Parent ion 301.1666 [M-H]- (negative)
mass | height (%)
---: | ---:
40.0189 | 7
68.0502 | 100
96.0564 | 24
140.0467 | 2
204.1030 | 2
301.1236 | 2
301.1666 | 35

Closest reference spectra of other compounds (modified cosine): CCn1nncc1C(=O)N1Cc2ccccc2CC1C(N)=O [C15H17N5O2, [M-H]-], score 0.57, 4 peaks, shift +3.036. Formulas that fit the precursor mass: C16H22N4O2 (-1.3 ppm), C8H24ClFN8O (-2.3 ppm), C11H22F4N4O (+3.0 ppm), C11H25F3N4S (-4.4 ppm); 10 CHNOPSFCl formulas within 5 ppm. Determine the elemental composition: C16H22N4O2. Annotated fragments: 96.0564 C4H6N3-, 40.0189 C2H2N-. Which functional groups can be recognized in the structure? amide; benzene ring. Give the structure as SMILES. CCn1nncc1C(=O)NC(C)c1ccc(OC(C)C)cc1. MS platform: Orbitrap ID-X. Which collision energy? 20% (normalized).
